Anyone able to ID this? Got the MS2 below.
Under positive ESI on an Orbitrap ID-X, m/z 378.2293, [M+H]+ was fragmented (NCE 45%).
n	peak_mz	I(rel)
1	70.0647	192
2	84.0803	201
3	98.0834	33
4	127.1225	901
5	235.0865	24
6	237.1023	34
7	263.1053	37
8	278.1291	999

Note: [M+H]+ assumed; M = 378.2293 - 1.0073 = 377.2220 Da.
5 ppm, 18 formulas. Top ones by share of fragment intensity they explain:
C14H29ClFN9 +0.5 ppm, 98%
C22H27N5O +1.2 ppm, 100%
C14H28F5N5O +1.6 ppm, 98%
C14H31N7O3S +3.0 ppm, 100%
C17H27F4N5 +4.7 ppm, 55%
Tie-break: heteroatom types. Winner C22H27N5O (+1.2 ppm, RDBE 12); runner-up C14H31N7O3S needs more element kinds.
With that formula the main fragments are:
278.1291 C17H16N3O+, loss of C5H12N2
263.1053 C16H13N3O+, loss of C6H15N2
237.1023 C15H13N2O+, loss of C7H15N3
127.1225 C7H15N2+, loss of C15H13N3O
98.0834 C5H10N2+, loss of C17H18N3O
84.0803 C5H10N+, loss of C17H18N4O
70.0647 C4H8N+, loss of C18H20N4O
Assign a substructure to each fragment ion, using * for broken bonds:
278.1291 *CCNc1nc(-c2ccc(OC)cc2)nc2ccccc12
263.1053 *CNc1nc(-c2ccc(OC)cc2)nc2ccccc12
237.1023 *c1nc(-c2ccc(OC)cc2)nc2ccccc12
127.1225 *CCN1CCN(C)CC1
Candidate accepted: COc1ccc(-c2nc(NCCN3CCN(C)CC3)c3ccccc3n2)cc1, C22H27N5O.
